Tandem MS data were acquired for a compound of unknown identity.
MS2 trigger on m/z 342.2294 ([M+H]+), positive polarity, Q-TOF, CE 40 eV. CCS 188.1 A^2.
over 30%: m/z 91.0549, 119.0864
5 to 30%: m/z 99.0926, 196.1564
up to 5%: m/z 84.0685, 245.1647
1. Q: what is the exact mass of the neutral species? 341.2216
2. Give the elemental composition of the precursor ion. C19H28N5O+
3. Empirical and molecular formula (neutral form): C19H27N5O
4. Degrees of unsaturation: 9
5. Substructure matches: amide; tertiary amine; benzene ring; piperazine
6. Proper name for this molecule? 1-{4-[(5-ethyl-1H-1,2,4-triazol-3-yl)methyl]piperazin-1-yl}-2-methyl-2-phenylpropan-1-one
7. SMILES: CCc1nc(CN2CCN(C(=O)C(C)(C)c3ccccc3)CC2)n[nH]1
